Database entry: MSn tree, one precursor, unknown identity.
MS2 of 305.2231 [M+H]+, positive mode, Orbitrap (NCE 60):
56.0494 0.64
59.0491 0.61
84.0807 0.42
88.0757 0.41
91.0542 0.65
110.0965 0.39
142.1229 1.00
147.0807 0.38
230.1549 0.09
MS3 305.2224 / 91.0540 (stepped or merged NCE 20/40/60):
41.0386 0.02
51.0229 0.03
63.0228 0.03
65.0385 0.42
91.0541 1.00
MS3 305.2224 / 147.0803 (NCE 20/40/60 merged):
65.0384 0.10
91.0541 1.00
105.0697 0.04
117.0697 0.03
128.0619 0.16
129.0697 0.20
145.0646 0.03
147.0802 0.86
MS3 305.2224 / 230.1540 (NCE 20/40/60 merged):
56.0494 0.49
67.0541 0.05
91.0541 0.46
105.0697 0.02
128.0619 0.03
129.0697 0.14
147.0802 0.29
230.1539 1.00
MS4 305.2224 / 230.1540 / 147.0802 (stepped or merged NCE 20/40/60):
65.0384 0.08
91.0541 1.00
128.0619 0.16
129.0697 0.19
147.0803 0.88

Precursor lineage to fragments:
C18H29N2O2+, minus C11H22N2O2 gives C7H7+
C18H29N2O2+, minus C8H18N2O gives C10H11O+
C18H29N2O2+, minus C3H9NO gives C15H20NO+, minus C5H9N gives C10H11O+
Formula: C18H28N2O2
Smiles: COCCN1CCC(NC(=O)CCCc2ccccc2)CC1
